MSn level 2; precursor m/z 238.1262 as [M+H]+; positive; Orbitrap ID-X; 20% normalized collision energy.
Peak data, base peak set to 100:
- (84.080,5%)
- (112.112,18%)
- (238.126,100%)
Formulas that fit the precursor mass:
C13H19NOS (+0.8 ppm), C10H20FNO2S (-4.0 ppm)
MolecularFormula:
C13H19NOS
Peak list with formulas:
112.112 C7H14N+; 84.080 C5H10N+
Into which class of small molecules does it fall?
Organosulfur compounds > Thioethers > Aryl thioethers
What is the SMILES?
CN1CCCC1CCSc1ccc(O)cc1
